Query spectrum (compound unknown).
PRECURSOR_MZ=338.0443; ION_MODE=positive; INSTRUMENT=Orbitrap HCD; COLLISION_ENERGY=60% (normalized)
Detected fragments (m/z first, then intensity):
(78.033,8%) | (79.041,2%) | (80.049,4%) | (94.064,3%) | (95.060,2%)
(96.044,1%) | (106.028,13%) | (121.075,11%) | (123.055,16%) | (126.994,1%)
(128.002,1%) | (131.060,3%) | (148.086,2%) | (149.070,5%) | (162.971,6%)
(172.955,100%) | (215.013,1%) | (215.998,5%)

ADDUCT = [M+H]+
FORMULA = C15H13Cl2N3O2
SMILES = O=C(NCCNC(=O)c1ccc(Cl)c(Cl)c1)c1ccncc1
